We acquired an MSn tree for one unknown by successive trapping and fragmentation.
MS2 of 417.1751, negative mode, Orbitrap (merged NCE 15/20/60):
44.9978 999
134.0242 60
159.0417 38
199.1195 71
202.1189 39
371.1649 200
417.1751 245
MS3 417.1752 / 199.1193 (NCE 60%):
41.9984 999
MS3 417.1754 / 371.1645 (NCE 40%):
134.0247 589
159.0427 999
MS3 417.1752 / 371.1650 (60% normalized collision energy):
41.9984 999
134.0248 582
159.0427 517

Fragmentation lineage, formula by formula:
C18H24F3N4O4-, minus C10H9F3O2 gives C8H15N4O2-
C18H24F3N4O4-, minus CHFN gives C17H23F2N3O4-
C18H24F3N4O4-, minus CHFN gives C17H23F2N3O4-
Adduct	[M+HCOO]-
Formula	C17H23F3N4O2
Smiles	NC(=O)NCC1CCCN(C(=O)NCCc2ccccc2C(F)(F)F)C1
